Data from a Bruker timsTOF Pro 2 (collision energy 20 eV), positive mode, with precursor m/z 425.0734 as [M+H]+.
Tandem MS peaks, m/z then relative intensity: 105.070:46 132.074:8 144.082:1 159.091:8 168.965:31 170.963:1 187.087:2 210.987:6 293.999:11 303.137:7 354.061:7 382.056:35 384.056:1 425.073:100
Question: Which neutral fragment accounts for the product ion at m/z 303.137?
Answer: C2H3BrO
Question: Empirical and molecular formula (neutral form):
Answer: C19H17BrN6O
Question: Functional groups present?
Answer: benzene ring; aryl bromide
Question: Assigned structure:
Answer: Cc1ccc(Cc2nnn(Cc3nc(Cc4cccc(Br)c4)no3)n2)cc1
Question: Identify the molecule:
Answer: 2-({3-[(3-bromophenyl)methyl]-1,2,4-oxadiazol-5-yl}methyl)-5-[(4-methylphenyl)methyl]-2H-1,2,3,4-tetrazole
